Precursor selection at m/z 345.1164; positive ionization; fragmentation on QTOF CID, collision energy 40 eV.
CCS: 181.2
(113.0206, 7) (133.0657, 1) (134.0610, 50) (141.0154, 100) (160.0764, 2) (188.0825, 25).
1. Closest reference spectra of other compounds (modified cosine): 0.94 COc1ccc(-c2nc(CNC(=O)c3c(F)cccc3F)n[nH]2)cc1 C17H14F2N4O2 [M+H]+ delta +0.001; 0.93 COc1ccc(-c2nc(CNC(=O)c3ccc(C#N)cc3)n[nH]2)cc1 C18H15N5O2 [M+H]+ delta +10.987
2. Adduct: [M+H]+
3. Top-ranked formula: C17H14F2N4O2
4. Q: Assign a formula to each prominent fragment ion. 141.0154 C7H3F2O+, 113.0206 C6H3F2+
5. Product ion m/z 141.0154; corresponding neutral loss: C10H12N4O
6. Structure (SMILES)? COc1ccc(-c2nc(CNC(=O)c3ccc(F)cc3F)n[nH]2)cc1
